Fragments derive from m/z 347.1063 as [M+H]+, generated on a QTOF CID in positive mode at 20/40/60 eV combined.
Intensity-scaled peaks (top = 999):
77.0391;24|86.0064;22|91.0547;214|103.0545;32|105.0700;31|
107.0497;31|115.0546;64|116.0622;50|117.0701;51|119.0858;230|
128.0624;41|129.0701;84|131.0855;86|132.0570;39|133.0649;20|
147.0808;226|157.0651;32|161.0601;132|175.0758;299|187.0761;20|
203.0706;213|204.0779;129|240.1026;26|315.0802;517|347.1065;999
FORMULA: C17H18N2O4S
GROUPS: methoxy, benzene ring
SMILES: COCCc1nsc(Oc2ccc3c(C(C)C)cc(=O)oc3c2)n1
